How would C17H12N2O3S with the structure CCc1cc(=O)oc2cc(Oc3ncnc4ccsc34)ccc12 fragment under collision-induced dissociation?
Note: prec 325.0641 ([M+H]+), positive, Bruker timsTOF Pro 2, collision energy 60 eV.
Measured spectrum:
> [70.995,48]
> [91.055,56]
> [98.007,92]
> [102.047,11] (C8H6+)
> [115.055,54] (C9H7+)
> [117.071,95] (C9H9+)
> [126.002,100]
> [153.013,23] (C6H5N2OS+)
Collision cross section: 182.0
